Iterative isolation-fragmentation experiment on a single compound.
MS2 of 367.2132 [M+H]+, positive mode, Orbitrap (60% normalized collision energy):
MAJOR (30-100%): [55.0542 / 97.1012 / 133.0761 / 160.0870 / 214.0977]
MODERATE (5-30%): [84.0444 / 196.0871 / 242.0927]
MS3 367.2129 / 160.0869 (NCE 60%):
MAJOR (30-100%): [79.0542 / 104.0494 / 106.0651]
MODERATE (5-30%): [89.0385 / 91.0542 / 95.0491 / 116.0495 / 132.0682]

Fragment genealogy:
C21H27N4O2+, minus C12H17NO2 gives C9H10N3+
Empirical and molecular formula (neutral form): C21H26N4O2. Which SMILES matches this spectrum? CC1CCC(N2CC(C(=O)Nc3cn[nH]c3-c3ccccc3)CC2=O)CC1.
